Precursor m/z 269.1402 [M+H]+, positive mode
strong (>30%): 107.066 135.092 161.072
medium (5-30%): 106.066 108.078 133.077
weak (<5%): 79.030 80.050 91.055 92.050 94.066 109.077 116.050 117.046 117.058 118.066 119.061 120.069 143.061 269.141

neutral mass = 268.1324
candidate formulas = C15H16N4O (+1.9 ppm), C9H18F2N4O3 (-6.6 ppm), C10H16F4N4 (+6.8 ppm), C12H22F2O2S (+7.7 ppm); 17 CHNOPSFCl formulas within 10 ppm
formula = C15H16N4O
fragments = 161.072 C9H9N2O+, 143.061 C9H7N2+, 135.092 C8H11N2+, 133.077 C8H9N2+, 118.066 C8H8N+, 109.077 C6H9N2+, 106.066 C7H8N+
smiles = Cc1cnc2c(c1)N(C(=O)C(C)c1cnccn1)CC2
instrument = Bruker timsTOF Pro 2
collision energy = 40 eV
ccs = 165.9
